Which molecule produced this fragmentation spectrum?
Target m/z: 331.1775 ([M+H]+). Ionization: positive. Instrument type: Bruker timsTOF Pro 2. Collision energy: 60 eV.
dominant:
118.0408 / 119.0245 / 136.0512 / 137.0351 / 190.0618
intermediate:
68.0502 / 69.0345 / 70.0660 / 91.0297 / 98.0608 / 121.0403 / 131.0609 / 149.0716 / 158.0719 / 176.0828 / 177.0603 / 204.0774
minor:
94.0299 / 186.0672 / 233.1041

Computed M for [M+H]+: 331.1775 - 1.0073 = 330.1702
Mass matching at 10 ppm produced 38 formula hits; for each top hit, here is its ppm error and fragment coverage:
C14H23FN4O4 -0.3 ppm, 55%
C17H22N4O3 +3.1 ppm, 88%
C11H23N8O2P +6.3 ppm, 76%
C14H26N4O3S -7.1 ppm, 55%
C10H19FN10O2 +7.8 ppm, 81%
Fragments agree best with C17H22N4O3, which has 9 rings plus double bonds and a +3.1 ppm error.
Identify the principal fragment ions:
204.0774 C10H10N3O2+, loss of C7H13NO
190.0618 C9H8N3O2+, loss of C8H15NO
136.0512 C6H6N3O+, loss of C11H17NO2
121.0403 C6H5N2O+, loss of C11H18N2O2
119.0245 C6H3N2O+, loss of C11H20N2O2
118.0408 C6H4N3+, loss of C11H19NO3
70.0660 C4H8N+, loss of C13H15N3O3; pyrrolinium (proline/pyrrolidine immonium)
Fragment-to-structure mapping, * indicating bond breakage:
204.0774 *c1nc(-c2ccnc(OC(C)C)c2)no1
136.0512 *c1noc(C2CCN(*)C2)n1
70.0660 *C1CCN(*)C1
Solution: 1-(3-{3-[2-(propan-2-yloxy)pyridin-4-yl]-1,2,4-oxadiazol-5-yl}pyrrolidin-1-yl)propan-1-one (C17H22N4O3), SMILES CC(C)Oc1cc(-c2noc(C3CCN(C(=O)CC)C3)n2)ccn1.
